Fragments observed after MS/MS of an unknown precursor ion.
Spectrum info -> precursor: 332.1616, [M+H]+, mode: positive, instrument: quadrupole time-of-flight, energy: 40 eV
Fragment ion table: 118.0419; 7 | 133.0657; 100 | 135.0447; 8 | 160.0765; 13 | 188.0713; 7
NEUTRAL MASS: 331.1532
PRECURSOR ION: C17H22N3O4+
FRAGMENTS: 188.0713 C11H10NO2+, 160.0765 C10H10NO+, 118.0419 C6H4N3+
FORMULA: C17H21N3O4
RDBE: 9
GROUPS: amide; methoxy; tertiary amine; benzene ring; morpholine
SMILES: COc1ccc(-c2nc(CN3CCOC(C)C3C(N)=O)co2)cc1
